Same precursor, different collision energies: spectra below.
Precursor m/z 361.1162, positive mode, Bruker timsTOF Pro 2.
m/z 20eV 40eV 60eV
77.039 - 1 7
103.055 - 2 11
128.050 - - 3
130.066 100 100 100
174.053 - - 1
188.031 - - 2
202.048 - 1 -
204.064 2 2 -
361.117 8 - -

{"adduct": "[M+H]+", "fragments": "130.066 C9H8N+", "formula": "C19H15F3N2O2", "smiles": "O=C(Cc1c[nH]c2ccccc12)N1CCOc2ccc(C(F)(F)F)cc21"}
